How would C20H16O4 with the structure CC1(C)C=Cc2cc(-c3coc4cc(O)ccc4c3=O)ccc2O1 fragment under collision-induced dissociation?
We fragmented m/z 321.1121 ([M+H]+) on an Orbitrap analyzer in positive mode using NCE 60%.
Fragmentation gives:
* 81.0333[9] <C5H5O+>
* 115.0541[4] <C9H7+>
* 137.0231[100]
* 165.0698[4]
* 169.0647[4]
* 183.0804[5]
* 195.0803[4] <C14H11O+>
* 223.0754[6]
* 239.0703[4] <C15H11O3+>
* 251.0703[5] <C16H11O3+>
* 279.0653[8] <C17H11O4+>
* 305.0810[7] <C19H13O4+>
